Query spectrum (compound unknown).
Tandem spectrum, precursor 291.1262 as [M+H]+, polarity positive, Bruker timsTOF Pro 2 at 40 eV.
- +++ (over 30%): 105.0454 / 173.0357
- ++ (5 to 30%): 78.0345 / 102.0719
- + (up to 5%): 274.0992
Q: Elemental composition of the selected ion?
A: C14H16FN4O2+
Q: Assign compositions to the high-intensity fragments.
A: 173.0357 C9H5N2O2+, 102.0719 C5H9FN+
Q: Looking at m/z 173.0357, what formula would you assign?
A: C9H5N2O2+
Q: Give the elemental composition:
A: C14H15FN4O2
Q: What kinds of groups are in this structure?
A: amide, secondary amine, pyridine, pyrrolidine, pyrimidine
Q: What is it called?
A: N-{[(2S,4S)-4-fluoropyrrolidin-2-yl]methyl}-4-oxo-4H-pyrido[1,2-a]pyrimidine-3-carboxamide
Q: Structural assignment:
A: O=C(NCC1CC(F)CN1)c1cnc2ccccn2c1=O
